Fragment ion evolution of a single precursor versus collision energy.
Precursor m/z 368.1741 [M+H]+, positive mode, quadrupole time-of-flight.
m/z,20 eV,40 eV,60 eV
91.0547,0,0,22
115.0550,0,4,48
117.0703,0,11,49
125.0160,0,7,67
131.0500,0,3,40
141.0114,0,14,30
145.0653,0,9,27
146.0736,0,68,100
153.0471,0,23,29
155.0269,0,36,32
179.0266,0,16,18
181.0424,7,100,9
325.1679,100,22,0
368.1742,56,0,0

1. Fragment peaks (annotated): 325.1679 C17H26ClN2O2+, 181.0424 C10H10ClO+, 179.0266 C10H8ClO+, 155.0269 C8H8ClO+, 153.0471 C9H10Cl+, 145.0653 C10H9O+, 141.0114 C7H6ClO+, 131.0500 C9H7O+
2. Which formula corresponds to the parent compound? C18H26ClN3O3
3. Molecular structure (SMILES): NC(=O)N1CCCN(Cc2cc(Cl)ccc2OCC2CCCO2)CC1
4. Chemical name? 4-({5-chloro-2-[(oxolan-2-yl)methoxy]phenyl}methyl)-1,4-diazepane-1-carboxamide
